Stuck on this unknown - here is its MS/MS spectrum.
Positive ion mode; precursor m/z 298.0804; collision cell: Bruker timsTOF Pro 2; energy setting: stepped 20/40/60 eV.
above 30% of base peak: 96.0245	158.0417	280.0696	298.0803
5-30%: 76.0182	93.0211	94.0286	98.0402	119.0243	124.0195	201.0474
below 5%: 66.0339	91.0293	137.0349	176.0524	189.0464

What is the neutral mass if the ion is [M+H]+? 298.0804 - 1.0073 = 297.0731 Da.
Formula: C13H10F3N3O2, +2.1 ppm, RDBE 9 (one of 43 candidates at 10 ppm).
Assign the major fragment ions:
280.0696 C13H9F3N3O+, loss of water (H2O)
158.0417 C7H6F2NO+, loss of C6H5FN2O
124.0195 C6H3FNO+, loss of C7H8F2N2O
98.0402 C5H5FN+, loss of C8H6F2N2O2
96.0245 C5H3FN+, loss of C8H8F2N2O2
Q: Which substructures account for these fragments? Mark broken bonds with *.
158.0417 *c1cccc(OCC(F)F)n1
124.0195 *C(=O)c1cncc(F)c1
98.0402 *c1cncc(F)c1
96.0245 *c1cncc(F)c1
Everything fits C(=O)(Nc1cccc(OCC(F)F)n1)c1cncc(F)c1, a C13H10F3N3O2 molecule.
